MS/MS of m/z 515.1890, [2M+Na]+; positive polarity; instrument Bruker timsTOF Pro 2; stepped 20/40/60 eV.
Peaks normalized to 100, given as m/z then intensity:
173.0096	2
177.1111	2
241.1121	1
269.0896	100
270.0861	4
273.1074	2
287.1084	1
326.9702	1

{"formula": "C13H14N2O3", "precursor_ion": "C26H28N4NaO6+", "fragments": "269.0896 C13H14N2NaO3+"}
